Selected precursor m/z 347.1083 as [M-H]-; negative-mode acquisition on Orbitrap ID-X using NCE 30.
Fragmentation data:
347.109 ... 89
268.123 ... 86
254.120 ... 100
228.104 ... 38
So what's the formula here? C17H20N2O4S
Which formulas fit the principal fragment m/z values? 254.120 C16H16NO2-; 228.104 C14H14NO2-
Connectivity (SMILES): CNS(=O)(=O)c1cc(C(=O)N2CCC(c3ccccc3C)C2)co1
Identified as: N-methyl-4-[3-(2-methylphenyl)pyrrolidine-1-carbonyl]furan-2-sulfonamide
